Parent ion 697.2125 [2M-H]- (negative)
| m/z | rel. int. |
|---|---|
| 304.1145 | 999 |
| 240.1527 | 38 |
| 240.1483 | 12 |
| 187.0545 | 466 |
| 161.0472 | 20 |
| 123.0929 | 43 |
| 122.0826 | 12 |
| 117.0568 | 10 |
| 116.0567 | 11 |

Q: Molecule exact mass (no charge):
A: 349.1096
Q: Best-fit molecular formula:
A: C16H19N3O4S
Q: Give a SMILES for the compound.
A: CC(C)Cn1cnc(S(=O)(=O)N2CCc3cccc(C(=O)O)c32)c1
Q: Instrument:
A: Bruker timsTOF Pro 2
Q: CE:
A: 60 eV
Q: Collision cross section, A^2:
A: 243.6
